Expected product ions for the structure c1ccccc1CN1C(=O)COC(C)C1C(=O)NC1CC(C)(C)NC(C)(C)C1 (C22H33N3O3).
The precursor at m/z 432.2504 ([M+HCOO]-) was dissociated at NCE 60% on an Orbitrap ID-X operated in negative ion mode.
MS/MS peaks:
mz,intensity
41.9980,6
44.9977,100
91.0547,5
99.0445,3
144.0812,3
146.0968,63
162.0553,3
168.0811,3
